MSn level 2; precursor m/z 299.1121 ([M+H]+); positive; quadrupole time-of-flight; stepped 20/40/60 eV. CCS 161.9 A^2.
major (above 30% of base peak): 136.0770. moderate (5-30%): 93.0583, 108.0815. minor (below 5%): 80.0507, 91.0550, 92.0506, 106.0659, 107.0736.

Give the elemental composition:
C13H13F3N4O
Compound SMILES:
Cc1cc(C)c(CNc2nccc(C(F)(F)F)n2)c(=O)[nH]1
